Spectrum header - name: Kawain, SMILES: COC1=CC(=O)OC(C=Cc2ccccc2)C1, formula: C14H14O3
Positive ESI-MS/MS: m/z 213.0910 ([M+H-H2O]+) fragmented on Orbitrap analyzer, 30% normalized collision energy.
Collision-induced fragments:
153.0695; 1.000,
170.0725; 0.523,
181.0644; 0.433,
213.0910; 0.622
